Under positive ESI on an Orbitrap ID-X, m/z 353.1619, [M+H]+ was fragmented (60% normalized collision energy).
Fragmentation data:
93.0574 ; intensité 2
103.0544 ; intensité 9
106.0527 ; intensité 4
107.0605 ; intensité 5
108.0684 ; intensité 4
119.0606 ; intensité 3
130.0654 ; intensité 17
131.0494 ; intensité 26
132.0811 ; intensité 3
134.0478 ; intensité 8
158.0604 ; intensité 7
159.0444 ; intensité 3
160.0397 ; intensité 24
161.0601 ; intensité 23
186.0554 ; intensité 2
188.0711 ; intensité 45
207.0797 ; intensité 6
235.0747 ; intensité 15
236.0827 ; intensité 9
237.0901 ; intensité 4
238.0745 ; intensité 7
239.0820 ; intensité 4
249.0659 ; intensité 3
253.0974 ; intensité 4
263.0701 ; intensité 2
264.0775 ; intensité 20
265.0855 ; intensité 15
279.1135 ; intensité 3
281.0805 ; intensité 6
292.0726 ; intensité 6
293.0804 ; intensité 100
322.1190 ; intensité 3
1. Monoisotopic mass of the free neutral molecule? 352.1535
2. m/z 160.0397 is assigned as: C9H6NO2+
3. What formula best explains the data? C19H20N4O3
4. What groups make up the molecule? aniline nitrogen; urea; benzene ring
5. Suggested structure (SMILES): CNC(=O)N1N=C(c2ccc(N)cc2)c2cc3c(cc2CC1C)OCO3
